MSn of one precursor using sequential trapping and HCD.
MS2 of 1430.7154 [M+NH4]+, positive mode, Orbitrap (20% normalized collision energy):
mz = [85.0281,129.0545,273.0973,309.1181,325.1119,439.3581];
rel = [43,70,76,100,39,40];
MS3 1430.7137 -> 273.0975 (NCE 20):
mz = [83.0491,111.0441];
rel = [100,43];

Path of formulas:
C66H112NO32+ -(C54H95NO25)-> C12H17O7+
Elemental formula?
C66H108O32
Ontology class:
Terpene glycosides
Elucidated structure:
CC1OC(OC2C(CO)OC(OCC3OC(OC(=O)C45CCC(C)(C)CC4C4=CCC6C7(C)CCC(OC8OC(CO)C(O)C(OC9OC(CO)C(O)C(O)C9O)C8O)C(C)(C)C7CCC6(C)C4(C)CC5)C(O)C(O)C3O)C(O)C2O)C(O)C(O)C1OC1OC(CO)C(O)C(O)C1O
